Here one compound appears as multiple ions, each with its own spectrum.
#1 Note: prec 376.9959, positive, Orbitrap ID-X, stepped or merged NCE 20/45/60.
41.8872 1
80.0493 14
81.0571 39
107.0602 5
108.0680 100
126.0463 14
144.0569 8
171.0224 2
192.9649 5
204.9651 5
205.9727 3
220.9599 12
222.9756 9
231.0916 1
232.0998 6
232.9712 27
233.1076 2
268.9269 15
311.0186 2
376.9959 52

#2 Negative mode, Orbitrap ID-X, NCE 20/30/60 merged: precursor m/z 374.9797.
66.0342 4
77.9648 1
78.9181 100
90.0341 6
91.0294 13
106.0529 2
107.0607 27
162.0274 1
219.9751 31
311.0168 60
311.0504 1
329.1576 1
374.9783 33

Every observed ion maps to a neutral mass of 375.9886 from 376.9959 as [M+H]+; 375.9870 from 374.9797 as [M-H]-.
{"formula": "C16H13BrN2O2S", "fragments": "from the [M+H]+ precursor, 268.9269 C10H6BrO2S+; 204.9651 C10H6Br+; 126.0463 C10H6+; 108.0680 C6H8N2+; 80.0493 C5H6N+", "smiles": "Cc1cccc(NS(=O)(=O)c2ccc(Br)c3ccccc23)n1"}
